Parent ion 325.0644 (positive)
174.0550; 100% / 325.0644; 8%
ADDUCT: [M+H]+
FORMULA: C17H12N2O3S
RDBE: 13
SMILES: O=C1c2ccccc2C(=O)N1CCSc1nc2ccccc2o1
INSTRUMENT: Orbitrap ID-X
COLLISION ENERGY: 20% (normalized)
